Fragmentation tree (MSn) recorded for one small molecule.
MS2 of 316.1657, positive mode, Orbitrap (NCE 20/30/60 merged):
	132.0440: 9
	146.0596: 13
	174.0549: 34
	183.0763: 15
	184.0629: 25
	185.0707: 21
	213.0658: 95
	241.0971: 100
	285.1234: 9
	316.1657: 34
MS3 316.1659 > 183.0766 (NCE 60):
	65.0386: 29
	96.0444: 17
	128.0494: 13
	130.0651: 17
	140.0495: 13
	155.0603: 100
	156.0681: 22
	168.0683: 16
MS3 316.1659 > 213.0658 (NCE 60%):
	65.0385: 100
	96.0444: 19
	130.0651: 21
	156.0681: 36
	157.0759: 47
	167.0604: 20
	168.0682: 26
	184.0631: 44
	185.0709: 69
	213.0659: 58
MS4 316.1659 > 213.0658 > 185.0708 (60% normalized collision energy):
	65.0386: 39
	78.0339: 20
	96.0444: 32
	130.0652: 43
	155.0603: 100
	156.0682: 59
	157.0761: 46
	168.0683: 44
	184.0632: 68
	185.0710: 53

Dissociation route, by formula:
C17H22N3O3+ -(C5H13NO)-> C12H9N2O2+ -(CO)-> C11H9N2O+
Ionization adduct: [M+H]+
Which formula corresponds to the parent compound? C17H21N3O3
Which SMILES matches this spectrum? C(C)Oc1ccc(Nc2ncccc2C(=O)NCC(C)O)cc1
